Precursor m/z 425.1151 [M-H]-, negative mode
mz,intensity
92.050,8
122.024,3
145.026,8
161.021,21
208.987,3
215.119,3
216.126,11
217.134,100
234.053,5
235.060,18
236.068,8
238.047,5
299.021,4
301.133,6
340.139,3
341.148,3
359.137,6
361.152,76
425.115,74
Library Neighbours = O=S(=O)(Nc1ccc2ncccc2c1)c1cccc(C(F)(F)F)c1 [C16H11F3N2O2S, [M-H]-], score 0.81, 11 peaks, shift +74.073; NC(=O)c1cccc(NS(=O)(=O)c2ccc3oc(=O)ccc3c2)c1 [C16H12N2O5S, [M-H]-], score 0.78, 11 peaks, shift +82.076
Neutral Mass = 426.1225
Candidate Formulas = C20H21F3N2O3S (-0.3 ppm), C21H14F4N6 (+1.8 ppm), C15H19FN8O4S (-2.4 ppm), C12H28FN2O9PS (-3.1 ppm); 128 CHNOPSFCl formulas within 5 ppm
Formula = C20H21F3N2O3S
Precursor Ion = C20H20F3N2O3S-
Fragments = 217.134 C13H17N2O-; 215.119 C13H15N2O-; 92.050 C6H6N-
Smiles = O=C(c1ccc(NS(=O)(=O)c2cccc(C(F)(F)F)c2)cc1)N1CCCCCC1
Instrument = Orbitrap ID-X
Collision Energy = merged NCE 20/60/75
